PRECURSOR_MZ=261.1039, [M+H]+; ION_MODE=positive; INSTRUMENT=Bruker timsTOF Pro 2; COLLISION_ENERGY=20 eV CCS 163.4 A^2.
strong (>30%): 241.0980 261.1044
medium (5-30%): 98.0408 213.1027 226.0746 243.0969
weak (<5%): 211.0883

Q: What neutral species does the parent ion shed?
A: FH (hydrogen fluoride) to 241.0980
Q: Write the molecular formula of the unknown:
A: C14H13FN2O2
Q: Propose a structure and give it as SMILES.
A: Cc1ccc(NC(=O)c2ccncc2F)c(C)c1O
Q: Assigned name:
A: 3-fluoro-N-(3-hydroxy-2,4-dimethylphenyl)pyridine-4-carboxamide
